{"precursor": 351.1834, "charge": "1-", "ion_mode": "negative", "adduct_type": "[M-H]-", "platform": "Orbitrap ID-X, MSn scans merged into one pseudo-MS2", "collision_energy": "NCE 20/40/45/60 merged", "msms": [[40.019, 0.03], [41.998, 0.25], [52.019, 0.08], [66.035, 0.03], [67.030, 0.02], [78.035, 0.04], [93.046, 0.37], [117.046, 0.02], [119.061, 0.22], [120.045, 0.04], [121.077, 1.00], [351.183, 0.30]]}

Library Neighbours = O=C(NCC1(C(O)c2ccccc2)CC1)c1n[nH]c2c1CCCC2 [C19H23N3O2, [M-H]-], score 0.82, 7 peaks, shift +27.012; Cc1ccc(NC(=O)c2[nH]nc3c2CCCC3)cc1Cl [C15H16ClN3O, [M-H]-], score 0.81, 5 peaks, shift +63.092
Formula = C20H24N4O2
Precursor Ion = C20H23N4O2-
Smiles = O=C(NC1CCCN(C(=O)c2ccccc2)C1)c1n[nH]c2c1CCCC2
